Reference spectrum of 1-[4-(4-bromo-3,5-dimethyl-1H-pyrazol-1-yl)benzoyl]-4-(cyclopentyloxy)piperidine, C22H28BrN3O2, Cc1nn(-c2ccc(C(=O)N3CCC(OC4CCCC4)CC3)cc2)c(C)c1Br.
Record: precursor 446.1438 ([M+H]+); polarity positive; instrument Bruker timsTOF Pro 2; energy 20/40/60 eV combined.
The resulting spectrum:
[
[129.058,4]
[169.077,4]
[170.083,8]
[207.976,7]
[249.003,8]
[276.998,100]
[360.072,4]
[378.082,3]
[446.145,38]
]
Collision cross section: 214.4
